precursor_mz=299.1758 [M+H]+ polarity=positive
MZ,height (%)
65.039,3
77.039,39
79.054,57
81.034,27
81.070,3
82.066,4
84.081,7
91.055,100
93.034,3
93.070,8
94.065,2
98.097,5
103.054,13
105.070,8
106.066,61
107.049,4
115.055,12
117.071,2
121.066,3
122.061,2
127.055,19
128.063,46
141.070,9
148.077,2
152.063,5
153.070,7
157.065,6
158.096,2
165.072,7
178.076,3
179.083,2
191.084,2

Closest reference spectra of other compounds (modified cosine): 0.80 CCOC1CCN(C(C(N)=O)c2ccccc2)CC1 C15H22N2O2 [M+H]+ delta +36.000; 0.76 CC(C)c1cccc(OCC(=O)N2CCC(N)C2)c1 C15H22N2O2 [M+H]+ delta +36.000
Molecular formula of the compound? C18H22N2O2
Hallmark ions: 91.055 = benzyl/tropylium, 84.081 = tetrahydropyridinium (piperidine type), 77.039 = phenyl
Best-matching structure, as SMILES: CC1CCN(C(=O)C(N)c2ccccc2)C(c2ccco2)C1
Instrument: Bruker timsTOF Pro 2
CE: 60 eV
CCS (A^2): 169.4
